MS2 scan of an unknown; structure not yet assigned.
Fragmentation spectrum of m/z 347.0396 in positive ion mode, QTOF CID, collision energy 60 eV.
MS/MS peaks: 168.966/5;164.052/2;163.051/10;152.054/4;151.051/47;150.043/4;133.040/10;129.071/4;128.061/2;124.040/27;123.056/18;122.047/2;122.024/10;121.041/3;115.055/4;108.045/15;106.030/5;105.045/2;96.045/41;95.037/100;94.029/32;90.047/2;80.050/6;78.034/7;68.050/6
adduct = [M+H]+
precursor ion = C16H16BrN2O2+
fragments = 151.051 C7H7N2O2+; 124.040 C6H6NO2+; 96.045 C5H6NO+; 95.037 C5H5NO+; 94.029 C5H4NO+
formula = C16H15BrN2O2
groups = amide; phenol; benzene ring; pyridine; aryl bromide
smiles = O=C(c1cncc(O)c1)N1CC(Cc2ccc(Br)cc2)C1
